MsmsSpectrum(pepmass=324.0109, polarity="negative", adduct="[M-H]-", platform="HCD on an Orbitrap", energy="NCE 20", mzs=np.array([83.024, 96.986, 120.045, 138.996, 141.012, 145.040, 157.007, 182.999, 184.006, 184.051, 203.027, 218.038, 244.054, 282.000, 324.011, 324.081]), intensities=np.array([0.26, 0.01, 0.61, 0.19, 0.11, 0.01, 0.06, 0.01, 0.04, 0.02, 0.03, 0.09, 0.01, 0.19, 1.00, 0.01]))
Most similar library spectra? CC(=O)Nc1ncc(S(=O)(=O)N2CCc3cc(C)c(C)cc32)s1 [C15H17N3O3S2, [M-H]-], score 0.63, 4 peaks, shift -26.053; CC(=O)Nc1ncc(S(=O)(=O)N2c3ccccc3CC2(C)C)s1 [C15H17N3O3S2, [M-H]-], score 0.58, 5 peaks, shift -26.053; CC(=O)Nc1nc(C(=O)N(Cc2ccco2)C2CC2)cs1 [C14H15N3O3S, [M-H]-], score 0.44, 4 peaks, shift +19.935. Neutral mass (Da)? 325.0191. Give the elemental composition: C12H11N3O4S2. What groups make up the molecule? amide; sulfonamide; benzene ring; thiazole. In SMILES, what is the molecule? CC(=O)Nc1ncc(S(=O)(=O)NC(=O)c2ccccc2)s1.
